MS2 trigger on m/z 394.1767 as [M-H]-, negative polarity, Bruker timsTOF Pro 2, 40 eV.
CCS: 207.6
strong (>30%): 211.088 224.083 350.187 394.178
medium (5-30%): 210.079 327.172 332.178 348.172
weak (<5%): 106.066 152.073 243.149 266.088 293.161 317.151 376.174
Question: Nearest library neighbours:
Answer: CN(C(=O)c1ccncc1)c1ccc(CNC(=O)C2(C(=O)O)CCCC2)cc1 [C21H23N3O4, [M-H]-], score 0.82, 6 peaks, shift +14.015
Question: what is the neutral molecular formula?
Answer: C22H25N3O4
Question: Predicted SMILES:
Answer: CN(C(=O)c1ccncc1)c1ccc(CNC(=O)C2CCC(C(=O)O)CC2)cc1
